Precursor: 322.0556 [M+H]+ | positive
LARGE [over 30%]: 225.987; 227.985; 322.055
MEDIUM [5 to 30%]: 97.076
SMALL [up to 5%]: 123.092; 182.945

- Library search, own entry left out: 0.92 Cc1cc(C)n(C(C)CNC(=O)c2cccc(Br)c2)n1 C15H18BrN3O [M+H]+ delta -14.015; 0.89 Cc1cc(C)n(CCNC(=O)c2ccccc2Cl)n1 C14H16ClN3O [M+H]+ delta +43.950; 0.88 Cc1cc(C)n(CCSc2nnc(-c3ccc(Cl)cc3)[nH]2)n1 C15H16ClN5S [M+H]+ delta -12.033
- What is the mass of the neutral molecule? 321.0477
- Candidate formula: C14H16BrN3O
- Exercise: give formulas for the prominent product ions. 225.987 C9H9BrNO+; 123.092 C7H11N2+; 97.076 C5H9N2+
- From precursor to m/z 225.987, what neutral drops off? C5H8N2
- Which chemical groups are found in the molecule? amide, benzene ring, pyrazole, aryl bromide
- Deduced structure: Cc1cc(C)n(CCNC(=O)c2cccc(Br)c2)n1
- Name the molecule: 3-bromo-N-[2-(3,5-dimethyl-1H-pyrazol-1-yl)ethyl]benzamide
- Which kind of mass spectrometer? Bruker timsTOF Pro 2
- Collision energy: 20 eV
- CCS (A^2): 168.4
